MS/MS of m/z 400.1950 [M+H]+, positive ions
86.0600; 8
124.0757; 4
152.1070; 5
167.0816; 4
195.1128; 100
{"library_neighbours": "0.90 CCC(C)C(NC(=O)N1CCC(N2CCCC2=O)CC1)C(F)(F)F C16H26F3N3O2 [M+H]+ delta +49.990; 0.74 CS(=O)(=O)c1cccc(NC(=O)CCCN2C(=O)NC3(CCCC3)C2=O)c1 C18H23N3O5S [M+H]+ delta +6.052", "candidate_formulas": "C16H29N7OS2 (+0.6 ppm), C13H25ClF3N9 (+0.9 ppm), C18H24F3N5O2 (-1.2 ppm), C17H31F2NO5S (-3.4 ppm), C18H36Cl2NO2P (+4.1 ppm); 41 CHNOPSFCl formulas within 5 ppm", "formula": "C18H24F3N5O2", "precursor_ion": "C18H25F3N5O2+", "fragments": "195.1128 C10H15N2O2+; 152.1070 C9H14NO+; 86.0600 C4H8NO+", "smiles": "O=C(Nc1cn(CC(F)(F)F)nc1C1CC1)N1CCC(N2CCCC2=O)CC1", "instrument": "Orbitrap ID-X", "collision_energy": "NCE 30%"}
